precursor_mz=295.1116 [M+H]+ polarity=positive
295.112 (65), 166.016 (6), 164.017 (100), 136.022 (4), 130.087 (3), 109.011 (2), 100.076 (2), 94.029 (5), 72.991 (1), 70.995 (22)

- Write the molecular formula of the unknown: C14H18N2O3S
- How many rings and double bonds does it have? 7
- In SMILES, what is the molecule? OCCC1COCCN1Cc1csc(-c2ccco2)n1
- Instrument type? Bruker timsTOF Pro 2
- Collision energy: 20/40/60 eV combined
- Collision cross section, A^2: 163.7
